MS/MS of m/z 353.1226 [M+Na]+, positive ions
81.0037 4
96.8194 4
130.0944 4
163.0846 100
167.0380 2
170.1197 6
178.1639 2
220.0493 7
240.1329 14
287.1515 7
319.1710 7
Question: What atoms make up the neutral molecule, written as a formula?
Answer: C16H18N4O4
Question: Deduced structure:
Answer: Cc1occc1-c1cc(NC(=O)N2CC(NC(=O)C3CC3)C2)no1
Question: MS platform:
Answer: Bruker timsTOF Pro 2
Question: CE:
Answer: 40 eV
Question: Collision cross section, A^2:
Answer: 186.4
